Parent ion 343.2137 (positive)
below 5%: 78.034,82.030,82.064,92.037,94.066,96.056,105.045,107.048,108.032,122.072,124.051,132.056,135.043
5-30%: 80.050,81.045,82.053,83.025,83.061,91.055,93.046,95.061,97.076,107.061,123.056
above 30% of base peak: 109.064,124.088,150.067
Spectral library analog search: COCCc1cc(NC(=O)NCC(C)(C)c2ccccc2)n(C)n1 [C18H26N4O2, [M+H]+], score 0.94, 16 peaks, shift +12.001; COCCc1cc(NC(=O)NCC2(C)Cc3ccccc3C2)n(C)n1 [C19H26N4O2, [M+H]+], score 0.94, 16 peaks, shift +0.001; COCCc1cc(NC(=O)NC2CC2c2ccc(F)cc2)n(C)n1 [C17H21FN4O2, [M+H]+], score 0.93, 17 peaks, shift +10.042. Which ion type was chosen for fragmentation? [M+H]+. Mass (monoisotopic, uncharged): 342.2056. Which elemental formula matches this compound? C19H26N4O2. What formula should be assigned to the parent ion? C19H27N4O2+. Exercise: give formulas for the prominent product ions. 150.067 C7H8N3O+; 124.088 C6H10N3+; 80.050 C5H6N+. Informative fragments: 91.055 = benzyl/tropylium. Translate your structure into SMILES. c1ccccc1C1CC(CNC(=O)Nc2cc(CCOC)nn2C)C1. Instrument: Bruker timsTOF Pro 2. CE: 60 eV. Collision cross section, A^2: 184.8.
